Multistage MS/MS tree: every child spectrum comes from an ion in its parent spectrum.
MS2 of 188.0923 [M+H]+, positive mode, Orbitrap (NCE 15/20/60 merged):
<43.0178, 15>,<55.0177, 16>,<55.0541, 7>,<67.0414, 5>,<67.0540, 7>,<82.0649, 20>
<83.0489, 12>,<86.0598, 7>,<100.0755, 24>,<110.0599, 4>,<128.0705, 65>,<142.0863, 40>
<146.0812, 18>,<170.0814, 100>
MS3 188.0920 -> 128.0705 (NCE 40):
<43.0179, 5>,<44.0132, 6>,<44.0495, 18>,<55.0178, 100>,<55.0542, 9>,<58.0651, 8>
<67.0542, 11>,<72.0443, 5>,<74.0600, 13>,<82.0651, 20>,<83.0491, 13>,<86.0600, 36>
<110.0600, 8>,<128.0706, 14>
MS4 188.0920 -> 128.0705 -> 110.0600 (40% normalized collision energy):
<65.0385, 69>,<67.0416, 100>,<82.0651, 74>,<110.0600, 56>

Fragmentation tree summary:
C8H14NO4+ -(C2H4O2)-> C6H10NO2+ -(H2O)-> C6H8NO+
- Which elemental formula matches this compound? C8H13NO4
- What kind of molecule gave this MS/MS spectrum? Keto acids and derivatives / Medium-chain keto acids and derivatives
- Enter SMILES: O=C(O)CCC(=O)C(C)NC(C)=O
- Identified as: Alaremycin 2
